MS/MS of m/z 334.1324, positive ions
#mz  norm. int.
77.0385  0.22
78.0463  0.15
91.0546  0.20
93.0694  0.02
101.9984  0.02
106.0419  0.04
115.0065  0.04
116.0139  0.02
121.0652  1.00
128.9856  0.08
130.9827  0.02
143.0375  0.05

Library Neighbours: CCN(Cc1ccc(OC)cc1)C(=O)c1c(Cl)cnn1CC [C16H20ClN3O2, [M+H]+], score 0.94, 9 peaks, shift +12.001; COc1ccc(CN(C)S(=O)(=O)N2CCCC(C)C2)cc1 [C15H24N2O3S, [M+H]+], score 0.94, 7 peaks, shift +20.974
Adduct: [M+H]+
Candidate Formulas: C10H20ClN9S (+0.1 ppm), C12H17F2N5O4 (+0.8 ppm), C17H20ClN3O2 (+2.2 ppm), C12H26ClFNO4P (-6.2 ppm), C18H15N5O2 (+7.7 ppm); 59 CHNOPSFCl formulas within 10 ppm
Formula: C17H20ClN3O2
Smiles: CCn1ncc(Cl)c1C(=O)N(Cc1ccc(OC)cc1)C1CC1
Instrument: Bruker timsTOF Pro 2
Collision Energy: 60 eV
Ccs: 177.5
